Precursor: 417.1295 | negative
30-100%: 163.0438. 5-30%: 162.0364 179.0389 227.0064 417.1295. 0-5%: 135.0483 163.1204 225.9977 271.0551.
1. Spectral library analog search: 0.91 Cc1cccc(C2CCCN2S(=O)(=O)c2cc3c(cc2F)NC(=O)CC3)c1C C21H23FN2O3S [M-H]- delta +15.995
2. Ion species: [M-H]-
3. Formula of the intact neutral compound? C21H23FN2O4S
4. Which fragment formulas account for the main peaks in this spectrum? 225.9977 C9H5FNO3S-, 162.0364 C9H5FNO-
5. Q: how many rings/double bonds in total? 11
6. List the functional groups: lactam, sulfonamide, benzene ring, pyrrolidine, aryl fluoride
7. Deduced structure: O(CC)c1ccc(C2CCCN2S(=O)(=O)c2cc3c(cc2F)NC(=O)CC3)cc1
8. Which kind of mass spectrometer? Bruker timsTOF Pro 2
9. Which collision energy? 40 eV
10. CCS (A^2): 187.9
